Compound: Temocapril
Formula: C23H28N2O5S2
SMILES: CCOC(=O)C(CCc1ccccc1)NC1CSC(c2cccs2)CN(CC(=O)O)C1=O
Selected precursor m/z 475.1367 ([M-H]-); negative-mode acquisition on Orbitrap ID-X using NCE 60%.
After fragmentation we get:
(82.996 9)|(109.011 10)|(112.040 7)|(124.022 14)|(139.976 7)|(140.984 100)|(152.059 57)|(243.113 6)
